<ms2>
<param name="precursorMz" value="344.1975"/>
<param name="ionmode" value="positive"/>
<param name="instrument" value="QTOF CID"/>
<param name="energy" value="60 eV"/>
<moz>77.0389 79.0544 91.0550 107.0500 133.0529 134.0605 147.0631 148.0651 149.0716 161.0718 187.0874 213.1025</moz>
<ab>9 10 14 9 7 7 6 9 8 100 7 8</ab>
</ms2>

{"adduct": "[M+H]+", "neutral_mass": "343.1896", "diagnostic_ions": "77.0389 = phenyl", "formula": "C19H25N3O3", "rdbe": "9", "smiles": "Cc1ccc2oc(N3CCC(CC4OCCC4C(N)=O)CC3)nc2c1"}
